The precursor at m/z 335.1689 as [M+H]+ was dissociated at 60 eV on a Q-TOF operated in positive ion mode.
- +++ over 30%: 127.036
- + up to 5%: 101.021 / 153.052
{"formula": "C17H20F2N4O", "fragments": "127.036 C7H5F2+", "smiles": "CCc1nc(CNC(=O)C2(c3cc(F)cc(F)c3)CCCC2)n[nH]1"}
